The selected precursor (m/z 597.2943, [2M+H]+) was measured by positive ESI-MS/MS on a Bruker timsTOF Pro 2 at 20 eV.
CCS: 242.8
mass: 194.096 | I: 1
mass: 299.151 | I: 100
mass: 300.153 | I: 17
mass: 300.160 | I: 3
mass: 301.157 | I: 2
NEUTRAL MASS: 298.1430
FORMULA: C16H18N4O2
FRAGMENTS: 299.151 C16H19N4O2+
SMILES: Cc1n[nH]c(C)c1NC(=O)C1CC(=O)N(c2ccccc2)C1
